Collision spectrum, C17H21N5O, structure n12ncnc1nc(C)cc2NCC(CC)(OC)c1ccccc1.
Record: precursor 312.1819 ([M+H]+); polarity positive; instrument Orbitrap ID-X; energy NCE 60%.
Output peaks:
91.0537 <100> C7H7+, 109.0504 <91>, 150.0768 <87> C6H8N5+, 131.0849 <32> C10H11+, 108.0551 <29>, 135.0660 <27> C6H7N4+, 129.0694 <22> C10H9+, 116.0616 <19> C9H8+
